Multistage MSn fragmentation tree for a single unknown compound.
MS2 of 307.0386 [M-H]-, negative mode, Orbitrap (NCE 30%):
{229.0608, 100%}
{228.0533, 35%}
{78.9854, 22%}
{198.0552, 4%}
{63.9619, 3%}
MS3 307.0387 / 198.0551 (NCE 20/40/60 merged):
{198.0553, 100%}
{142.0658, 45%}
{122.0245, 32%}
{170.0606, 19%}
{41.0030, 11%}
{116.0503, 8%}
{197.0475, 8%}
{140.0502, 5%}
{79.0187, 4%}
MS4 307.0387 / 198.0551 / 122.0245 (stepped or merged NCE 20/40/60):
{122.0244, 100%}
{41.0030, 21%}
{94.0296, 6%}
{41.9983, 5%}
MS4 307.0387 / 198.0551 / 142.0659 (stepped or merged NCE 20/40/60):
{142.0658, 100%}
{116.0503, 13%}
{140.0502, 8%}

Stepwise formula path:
C13H11N2O5S-, minus CH3NO3S gives C12H8NO2-, minus C6H4 gives C6H4NO2-
C13H11N2O5S-, minus CH3NO3S gives C12H8NO2-, minus C2O2 gives C10H8N-
Formula	C13H12N2O5S
Smiles	CS(=O)(=O)Nc1ccc([N+](=O)[O-])cc1Oc1ccccc1
Name	nimesulide
